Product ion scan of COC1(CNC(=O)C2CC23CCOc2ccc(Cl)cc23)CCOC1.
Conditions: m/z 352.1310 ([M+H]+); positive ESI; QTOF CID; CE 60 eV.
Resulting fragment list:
83.050 43
115.056 37
125.016 22
127.055 17
128.063 34
129.071 53
130.078 37
139.055 9
157.066 51
158.073 83
165.011 100
168.058 42
171.045 28
178.019 52
185.060 11
186.069 11
Collision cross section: 187.0
